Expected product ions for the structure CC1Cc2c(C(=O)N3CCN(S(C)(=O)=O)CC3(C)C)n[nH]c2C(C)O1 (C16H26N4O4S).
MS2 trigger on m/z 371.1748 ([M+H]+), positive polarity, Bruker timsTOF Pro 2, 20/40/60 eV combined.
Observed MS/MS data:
80.0495; 0.02 = C5H6N+ | 82.0653; 0.40 = C5H8N+ | 84.0809; 0.33 = C5H10N+ | 97.0888; 0.24 = C6H11N+ | 134.0716; 0.03 = C7H8N3+ | 135.0560; 0.13 = C7H7N2O+ | 178.0982; 0.05 = C9H12N3O+ | 179.0822; 0.24 = C9H11N2O2+ | 194.0930; 0.02 = C9H12N3O2+ | 196.1086; 0.06 = C9H14N3O2+ | 222.1242; 0.09 = C11H16N3O2+ | 292.1902; 1.00 = C15H24N4O2+ | 371.1742; 0.14 = C16H27N4O4S+
Ion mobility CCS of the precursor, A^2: 187.3
